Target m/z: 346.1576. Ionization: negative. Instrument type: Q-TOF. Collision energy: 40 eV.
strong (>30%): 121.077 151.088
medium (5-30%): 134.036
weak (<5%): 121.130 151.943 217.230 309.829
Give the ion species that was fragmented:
[M-H]-
Any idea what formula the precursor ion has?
C18H21FN3O3-
Note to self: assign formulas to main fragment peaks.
151.088 C8H11N2O-, 134.036 C6H4N3O-, 121.077 C7H9N2-
Calculated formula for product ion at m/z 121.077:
C7H9N2-
Seeing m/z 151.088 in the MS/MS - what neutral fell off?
C10H10FNO2
Elemental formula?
C18H22FN3O3
SMILES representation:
COc1ccc(F)cc1C(C)NC(=O)c1c[nH]nc1C1CCOCC1
